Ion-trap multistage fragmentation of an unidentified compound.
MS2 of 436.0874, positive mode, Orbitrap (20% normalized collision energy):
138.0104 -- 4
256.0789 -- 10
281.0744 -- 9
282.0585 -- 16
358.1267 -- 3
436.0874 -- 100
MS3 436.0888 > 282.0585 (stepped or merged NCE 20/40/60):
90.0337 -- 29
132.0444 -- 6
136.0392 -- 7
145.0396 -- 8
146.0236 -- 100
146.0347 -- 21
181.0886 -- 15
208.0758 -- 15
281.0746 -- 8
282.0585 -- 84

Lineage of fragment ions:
C23H19ClN3O2S+ -(C7H7ClN2)-> C16H12NO2S+
So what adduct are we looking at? [M+H]+. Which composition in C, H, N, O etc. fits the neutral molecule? C23H18ClN3O2S. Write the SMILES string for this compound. O=C(NN=Cc1ccc(Cl)cc1)c1ccc(N2C(=O)CSC2c2ccccc2)cc1.
